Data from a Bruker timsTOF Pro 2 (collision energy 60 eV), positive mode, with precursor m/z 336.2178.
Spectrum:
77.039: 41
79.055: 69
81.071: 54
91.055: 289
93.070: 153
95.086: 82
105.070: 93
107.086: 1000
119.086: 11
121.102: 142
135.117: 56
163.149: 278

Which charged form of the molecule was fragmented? [M+H]+. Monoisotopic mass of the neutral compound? 335.2097. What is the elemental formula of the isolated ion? C19H30NO4+. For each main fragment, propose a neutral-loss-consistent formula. 163.149 C12H19+, 135.117 C10H15+, 121.102 C9H13+, 107.086 C8H11+, 79.055 C6H7+. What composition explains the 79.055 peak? C6H7+. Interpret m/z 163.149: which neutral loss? C7H11NO4. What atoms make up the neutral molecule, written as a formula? C19H29NO4. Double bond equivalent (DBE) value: 6. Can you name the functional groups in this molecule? carboxylic acid, amide, alcohol, piperidine. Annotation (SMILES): CC12CC3CC(C)(C1)CC(C(=O)N1CCC(O)(C(=O)O)CC1)(C3)C2.
